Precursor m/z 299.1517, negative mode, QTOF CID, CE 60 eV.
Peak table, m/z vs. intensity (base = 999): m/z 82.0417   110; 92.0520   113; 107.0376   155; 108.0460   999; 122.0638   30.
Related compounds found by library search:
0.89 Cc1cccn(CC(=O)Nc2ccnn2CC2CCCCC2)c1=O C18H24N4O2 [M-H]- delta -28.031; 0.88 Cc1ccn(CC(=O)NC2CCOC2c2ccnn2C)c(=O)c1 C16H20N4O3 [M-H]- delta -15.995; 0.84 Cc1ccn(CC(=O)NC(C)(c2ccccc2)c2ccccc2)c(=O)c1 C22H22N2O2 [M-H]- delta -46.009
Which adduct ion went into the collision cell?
[M-H]-
neutral_monoisotopic_mass:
300.1586
Which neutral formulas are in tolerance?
C16H20N4O2 (+1.2 ppm), C10H26Cl2N6 (-2.1 ppm), C13H24ClF3N2 (+3.2 ppm); 25 CHNOPSFCl formulas within 10 ppm
Composition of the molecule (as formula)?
C16H20N4O2
Give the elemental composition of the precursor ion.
C16H19N4O2-
Which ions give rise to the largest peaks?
108.0460 C6H6NO-; 92.0520 C6H6N-; 82.0417 C3H4N3-
How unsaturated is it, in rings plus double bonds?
9
Which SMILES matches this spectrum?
Cc1cccn(CC(=O)Nc2ccnn2C2CCCC2)c1=O
